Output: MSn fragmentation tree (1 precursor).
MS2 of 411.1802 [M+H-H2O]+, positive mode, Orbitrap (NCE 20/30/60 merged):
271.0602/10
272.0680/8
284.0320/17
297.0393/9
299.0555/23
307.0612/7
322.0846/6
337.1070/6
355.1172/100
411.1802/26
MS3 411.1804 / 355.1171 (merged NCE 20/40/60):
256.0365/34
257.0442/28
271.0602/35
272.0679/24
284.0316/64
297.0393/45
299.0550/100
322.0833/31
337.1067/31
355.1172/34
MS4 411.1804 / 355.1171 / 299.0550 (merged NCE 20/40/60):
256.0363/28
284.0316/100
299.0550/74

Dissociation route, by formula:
C24H27O6+, minus C4H8 gives C20H19O6+, minus C4H8 gives C16H11O6+
{"formula": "C24H28O7", "class": "Organoheterocyclic compounds > Benzopyrans", "smiles": "COc1c(O)cc2oc3cc(O)c(CCC(C)(C)O)c(O)c3c(=O)c2c1CC=C(C)C", "name": "Cratoxylone", "main_genus": "Garcinia"}
